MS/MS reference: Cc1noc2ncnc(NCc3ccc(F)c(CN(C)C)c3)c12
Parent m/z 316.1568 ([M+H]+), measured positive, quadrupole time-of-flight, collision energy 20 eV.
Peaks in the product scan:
316.157 999
273.115 22
271.100 923
166.103 26
123.061 102
105.070 21
Collision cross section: 172.5
